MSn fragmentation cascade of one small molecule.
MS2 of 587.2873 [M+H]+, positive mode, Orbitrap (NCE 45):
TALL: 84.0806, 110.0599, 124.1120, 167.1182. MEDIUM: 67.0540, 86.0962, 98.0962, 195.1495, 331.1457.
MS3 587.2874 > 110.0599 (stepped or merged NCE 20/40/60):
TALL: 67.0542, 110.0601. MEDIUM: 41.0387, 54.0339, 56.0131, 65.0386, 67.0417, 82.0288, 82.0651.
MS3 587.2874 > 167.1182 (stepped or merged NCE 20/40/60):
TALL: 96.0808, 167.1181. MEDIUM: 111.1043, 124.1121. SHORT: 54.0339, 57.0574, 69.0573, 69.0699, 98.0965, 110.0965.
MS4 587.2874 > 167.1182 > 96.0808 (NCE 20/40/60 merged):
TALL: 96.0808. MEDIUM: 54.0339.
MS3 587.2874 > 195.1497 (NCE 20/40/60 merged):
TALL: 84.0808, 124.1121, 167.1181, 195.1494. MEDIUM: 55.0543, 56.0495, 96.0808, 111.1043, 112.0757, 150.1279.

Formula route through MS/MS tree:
C33H39N4O6+ -(C27H31N3O5)-> C6H8NO+
C33H39N4O6+ -(C24H24N2O5)-> C9H15N2O+ -(C3H5NO)-> C6H10N+
C33H39N4O6+ -(C22H20N2O5)-> C11H19N2O+
FORMULA	C33H38N4O6
NP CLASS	Alkaloids / Tryptophan alkaloids
SMILES	CCc1c2c(nc3ccc(OC(=O)N4CCC(N5CCCCC5)CC4)cc13)-c1cc3c(c(=O)n1C2)COC(=O)C3(O)CC
NAME	irinotecan
REPORTED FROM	Taiwanofungus camphoratus, Glycyrrhiza glabra
